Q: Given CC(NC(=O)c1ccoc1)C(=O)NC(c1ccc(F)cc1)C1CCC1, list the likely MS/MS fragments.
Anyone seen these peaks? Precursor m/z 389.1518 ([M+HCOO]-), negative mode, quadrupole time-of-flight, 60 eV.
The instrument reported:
[94.030,741]; [95.031,1000]; [110.025,841]
CCS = 190.6
